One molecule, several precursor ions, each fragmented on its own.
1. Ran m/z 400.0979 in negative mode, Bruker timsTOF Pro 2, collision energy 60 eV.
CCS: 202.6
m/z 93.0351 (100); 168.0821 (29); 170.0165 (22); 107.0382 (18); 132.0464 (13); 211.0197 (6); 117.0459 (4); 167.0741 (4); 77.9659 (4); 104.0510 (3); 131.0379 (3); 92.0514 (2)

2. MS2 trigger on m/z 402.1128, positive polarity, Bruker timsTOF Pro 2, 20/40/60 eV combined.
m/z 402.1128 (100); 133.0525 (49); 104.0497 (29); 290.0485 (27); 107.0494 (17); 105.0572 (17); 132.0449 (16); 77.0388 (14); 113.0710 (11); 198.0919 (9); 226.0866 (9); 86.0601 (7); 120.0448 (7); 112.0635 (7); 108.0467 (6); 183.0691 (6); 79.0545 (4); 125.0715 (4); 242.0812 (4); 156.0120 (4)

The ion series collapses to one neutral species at 401.1052 from 400.0979 as [M-H]-; 401.1055 from 402.1128 as [M+H]+.
Q: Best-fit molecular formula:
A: C19H19N3O5S
Q: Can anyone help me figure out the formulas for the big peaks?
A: from the [M-H]- precursor, 132.0464 C8H6NO-, 93.0351 C6H5O-, 77.9659 NO2S-
Q: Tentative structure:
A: Cc1noc(NS(=O)(=O)c2ccc(NC(=O)COc3ccccc3)cc2)c1C
Q: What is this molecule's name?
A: N-{4-[(3,4-dimethyl-1,2-oxazol-5-yl)sulfamoyl]phenyl}-2-phenoxyacetamide
